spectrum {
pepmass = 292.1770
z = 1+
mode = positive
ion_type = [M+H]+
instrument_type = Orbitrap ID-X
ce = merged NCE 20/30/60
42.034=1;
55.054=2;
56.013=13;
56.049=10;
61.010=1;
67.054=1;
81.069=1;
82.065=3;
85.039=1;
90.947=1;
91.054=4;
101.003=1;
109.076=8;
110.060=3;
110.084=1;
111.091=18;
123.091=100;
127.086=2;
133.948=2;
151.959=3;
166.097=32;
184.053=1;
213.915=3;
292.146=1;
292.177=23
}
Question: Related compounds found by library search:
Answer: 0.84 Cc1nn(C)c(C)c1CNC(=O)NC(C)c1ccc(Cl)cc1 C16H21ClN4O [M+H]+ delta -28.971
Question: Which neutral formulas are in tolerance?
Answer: C14H21N5O2 (+0.7 ppm), C14H29NOS2 (+2.3 ppm), C11H22FN5O3 (-3.2 ppm); 5 CHNOPSFCl formulas within 5 ppm
Question: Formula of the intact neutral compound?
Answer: C14H21N5O2
Question: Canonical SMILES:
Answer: CCc1onc(C)c1NC(=O)NCc1c(C)nn(C)c1C
